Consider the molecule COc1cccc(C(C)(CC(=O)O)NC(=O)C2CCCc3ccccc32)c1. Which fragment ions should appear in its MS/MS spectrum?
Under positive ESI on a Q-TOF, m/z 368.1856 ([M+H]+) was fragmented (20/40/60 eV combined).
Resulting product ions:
91.0551 197
130.0664 47
131.0862 830
147.0809 205
151.0758 159
175.0760 200
176.1077 999
193.0864 84
